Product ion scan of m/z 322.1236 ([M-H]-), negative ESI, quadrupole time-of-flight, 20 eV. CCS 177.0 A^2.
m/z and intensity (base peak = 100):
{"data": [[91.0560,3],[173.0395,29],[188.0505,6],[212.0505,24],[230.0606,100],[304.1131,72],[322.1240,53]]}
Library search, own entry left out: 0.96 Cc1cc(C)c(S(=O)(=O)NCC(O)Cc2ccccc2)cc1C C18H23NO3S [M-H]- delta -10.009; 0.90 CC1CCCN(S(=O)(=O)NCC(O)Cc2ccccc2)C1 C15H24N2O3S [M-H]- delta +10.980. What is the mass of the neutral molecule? 323.1304. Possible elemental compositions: C15H21N3O3S (+1.6 ppm), C15H21F4NS (-6.8 ppm), C15H24ClF2NS (+7.0 ppm); 42 CHNOPSFCl formulas within 10 ppm. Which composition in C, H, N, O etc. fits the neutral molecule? C15H21N3O3S. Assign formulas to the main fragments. 304.1131 C15H18N3O2S-, 230.0606 C8H12N3O3S-, 212.0505 C8H10N3O2S-. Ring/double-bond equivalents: 7. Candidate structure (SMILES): c1cccc(CC(O)CNS(=O)(=O)c2c(C)nn(C)c2C)c1.
